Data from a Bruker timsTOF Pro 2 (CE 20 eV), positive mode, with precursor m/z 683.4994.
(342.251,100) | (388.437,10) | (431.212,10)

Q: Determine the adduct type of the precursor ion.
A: [2M+H]+
Q: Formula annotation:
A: C21H31N3O
